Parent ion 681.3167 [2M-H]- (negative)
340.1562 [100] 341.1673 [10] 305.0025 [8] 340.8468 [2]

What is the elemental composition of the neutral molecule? C20H23NO4. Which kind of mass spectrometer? Bruker timsTOF Pro 2. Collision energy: 20 eV. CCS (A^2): 270.4.
